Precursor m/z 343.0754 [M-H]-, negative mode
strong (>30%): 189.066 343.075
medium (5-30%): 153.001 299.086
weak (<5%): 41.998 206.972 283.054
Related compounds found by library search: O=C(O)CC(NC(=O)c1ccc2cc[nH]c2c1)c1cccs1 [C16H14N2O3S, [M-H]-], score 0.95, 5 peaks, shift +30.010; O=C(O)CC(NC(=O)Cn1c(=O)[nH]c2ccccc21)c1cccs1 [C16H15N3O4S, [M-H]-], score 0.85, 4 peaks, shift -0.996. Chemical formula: C17H16N2O4S. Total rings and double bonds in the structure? 11. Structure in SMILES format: O=C(O)CC(NC(=O)c1ccc2c(c1)CCC(=O)N2)c1cccs1. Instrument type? Orbitrap ID-X. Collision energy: NCE 20.
